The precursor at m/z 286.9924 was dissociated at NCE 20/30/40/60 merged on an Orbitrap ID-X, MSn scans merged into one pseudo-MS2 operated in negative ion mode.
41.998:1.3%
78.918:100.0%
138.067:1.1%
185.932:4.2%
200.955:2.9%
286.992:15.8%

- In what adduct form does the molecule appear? [M-H]-
- Based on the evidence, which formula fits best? C11H13BrO4
- Product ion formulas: 185.932 C6H3BrO2-; 78.918 Br-
- SMILES: CCCOc1c(Br)cc(C(=O)O)cc1OC
- Identified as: 3-bromo-5-methoxy-4-propoxybenzoic acid
